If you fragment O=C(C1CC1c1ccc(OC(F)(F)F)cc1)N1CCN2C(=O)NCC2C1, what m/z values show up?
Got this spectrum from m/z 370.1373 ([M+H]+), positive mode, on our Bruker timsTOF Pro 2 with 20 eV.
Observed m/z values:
**big peaks, > 30 %** 142.098 [C6H12N3O+] / 229.048 [C11H8F3O2+] / 370.138 [C17H19F3N3O3+]
**mid-size peaks, 5–30 %** 209.041 [C11H7F2O2+] / 140.082 [C6H10N3O+] / 168.077 [C7H10N3O2+]
**small peaks, ≤ 5 %** 201.053 [C10H8F3O+]
Collision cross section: 187.7
